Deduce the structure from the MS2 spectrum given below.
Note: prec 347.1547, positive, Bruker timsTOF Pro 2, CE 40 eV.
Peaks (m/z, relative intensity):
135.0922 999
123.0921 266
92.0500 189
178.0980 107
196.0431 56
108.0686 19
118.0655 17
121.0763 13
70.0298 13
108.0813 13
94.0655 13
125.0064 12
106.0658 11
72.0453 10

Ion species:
[M+H]+
Exact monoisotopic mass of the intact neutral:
346.1463
Parent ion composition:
C17H23N4O2S+
Top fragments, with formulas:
135.0922 C8H11N2+; 123.0921 C7H11N2+; 92.0500 C6H6N+
m/z 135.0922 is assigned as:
C8H11N2+
Loss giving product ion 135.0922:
C9H12N2O2S
Which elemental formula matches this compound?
C17H22N4O2S
Unsaturation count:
9
Functional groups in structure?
aniline nitrogen, urea, pyridine, morpholine, thiophene
Propose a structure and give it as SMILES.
N(Cc1cccnc1N(C)C)C(=O)N1CCOC(c2ccsc2)C1
Name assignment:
N-{[2-(dimethylamino)pyridin-3-yl]methyl}-2-(thiophen-3-yl)morpholine-4-carboxamide
